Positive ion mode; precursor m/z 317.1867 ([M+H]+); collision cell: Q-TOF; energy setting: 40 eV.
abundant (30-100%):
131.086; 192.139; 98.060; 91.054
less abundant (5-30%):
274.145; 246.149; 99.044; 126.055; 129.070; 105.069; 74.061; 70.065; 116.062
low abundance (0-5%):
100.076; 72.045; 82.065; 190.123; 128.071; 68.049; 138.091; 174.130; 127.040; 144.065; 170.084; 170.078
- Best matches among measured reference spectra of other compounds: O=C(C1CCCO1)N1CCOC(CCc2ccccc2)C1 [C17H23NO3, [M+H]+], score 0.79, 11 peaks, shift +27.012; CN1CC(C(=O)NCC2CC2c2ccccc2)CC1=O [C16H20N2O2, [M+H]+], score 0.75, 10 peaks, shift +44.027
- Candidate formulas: C10H26ClFN6O2 (+1.4 ppm), C18H24N2O3 (+2.3 ppm), C16H29O4P (-2.9 ppm), C12H26F2N2O5 (-4.9 ppm), C12H25N6O2P (+5.6 ppm); 24 CHNOPSFCl formulas within 10 ppm
- What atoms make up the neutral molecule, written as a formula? C18H24N2O3
- Name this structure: 1-methyl-4-[2-(2-phenylethyl)morpholine-4-carbonyl]pyrrolidin-2-one
- Propose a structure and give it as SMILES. CN1CC(C(=O)N2CCOC(CCc3ccccc3)C2)CC1=O
